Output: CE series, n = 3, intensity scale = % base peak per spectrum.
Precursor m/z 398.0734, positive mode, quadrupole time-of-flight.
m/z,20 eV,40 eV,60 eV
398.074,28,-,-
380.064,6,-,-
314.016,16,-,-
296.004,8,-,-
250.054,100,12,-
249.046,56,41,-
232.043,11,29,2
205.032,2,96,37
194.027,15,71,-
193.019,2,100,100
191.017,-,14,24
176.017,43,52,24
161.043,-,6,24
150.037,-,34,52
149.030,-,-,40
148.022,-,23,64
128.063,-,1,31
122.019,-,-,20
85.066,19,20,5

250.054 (C12H12NO3S+) dominates at low energy and 193.019 (C9H7NO2S+) at high energy.
1. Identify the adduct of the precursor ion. [M+H]+
2. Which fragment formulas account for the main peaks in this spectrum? 314.016 C12H12NO5S2+, 250.054 C12H12NO3S+, 232.043 C12H10NO2S+, 194.027 C9H8NO2S+, 193.019 C9H7NO2S+, 176.017 C9H6NOS+, 150.037 C8H8NS+, 149.030 C8H7NS+
3. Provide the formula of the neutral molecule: C17H19NO6S2
4. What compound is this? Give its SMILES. c1cc(NC(=O)C(C)S(=O)(=O)C2CCOCC2)cc2cc(C(=O)O)sc12
5. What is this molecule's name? 5-[2-(oxane-4-sulfonyl)propanamido]-1-benzothiophene-2-carboxylic acid
